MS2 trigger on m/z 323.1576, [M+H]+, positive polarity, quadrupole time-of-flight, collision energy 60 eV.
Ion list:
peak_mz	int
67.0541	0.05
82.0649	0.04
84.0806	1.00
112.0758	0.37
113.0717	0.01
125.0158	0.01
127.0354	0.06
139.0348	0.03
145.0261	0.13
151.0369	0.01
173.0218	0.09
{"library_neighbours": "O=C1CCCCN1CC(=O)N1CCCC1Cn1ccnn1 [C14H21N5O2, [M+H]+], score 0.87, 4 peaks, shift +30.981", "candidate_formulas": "C14H21F3N2O3 (-0.3 ppm), C12H26N4O2S2 (+1.9 ppm), C17H20F2N2O2 (+3.2 ppm), C11H22F4N2O4 (-3.9 ppm), C20H19FN2O (+6.8 ppm); 37 CHNOPSFCl formulas within 10 ppm", "formula": "C17H20F2N2O2", "precursor_ion": "C17H21F2N2O2+", "fragments": "139.0348 C8H5F2+, 127.0354 C7H5F2+, 112.0758 C6H10NO+, 84.0806 C5H10N+, 82.0649 C5H8N+, 67.0541 C5H7+", "smiles": "O=C(CN1CCCCC1=O)NCC1(c2ccc(F)cc2F)CC1"}
